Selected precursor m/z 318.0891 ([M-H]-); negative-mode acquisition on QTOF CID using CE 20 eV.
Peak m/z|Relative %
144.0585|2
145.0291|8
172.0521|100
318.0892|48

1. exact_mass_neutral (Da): 319.0957
2. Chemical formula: C18H13N3O3
3. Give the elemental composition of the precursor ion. C18H12N3O3-
4. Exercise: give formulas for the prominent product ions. 172.0521 C9H6N3O-, 145.0291 C9H5O2-
5. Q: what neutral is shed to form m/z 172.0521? C9H6O2
6. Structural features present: amide, benzene ring, imidazole
7. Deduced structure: O=C(NCc1nc2ccccc2[nH]1)c1cc(=O)c2ccccc2o1
